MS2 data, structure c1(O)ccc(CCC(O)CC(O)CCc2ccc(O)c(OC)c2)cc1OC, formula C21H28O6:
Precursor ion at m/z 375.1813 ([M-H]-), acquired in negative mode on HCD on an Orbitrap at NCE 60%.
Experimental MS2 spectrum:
109.029 (I=9) <C6H5O2->
121.029 (I=24) <C7H5O2->
122.037 (I=9) <C7H6O2->
134.037 (I=10) <C8H6O2->
135.045 (I=100) <C8H7O2->
149.060 (I=7) <C9H9O2->
161.061 (I=4) <C10H9O2->
165.055 (I=4) <C9H9O3->
